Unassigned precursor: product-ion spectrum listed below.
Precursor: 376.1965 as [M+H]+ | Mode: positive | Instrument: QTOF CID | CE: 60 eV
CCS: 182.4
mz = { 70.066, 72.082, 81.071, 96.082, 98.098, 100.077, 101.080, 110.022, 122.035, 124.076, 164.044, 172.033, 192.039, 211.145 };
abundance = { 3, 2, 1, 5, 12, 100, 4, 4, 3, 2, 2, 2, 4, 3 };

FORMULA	C16H24F3N5O2
SMILES	O=C(Nc1cnn(CC(F)(F)F)c1)N1CCCC(CN2CCOCC2)C1
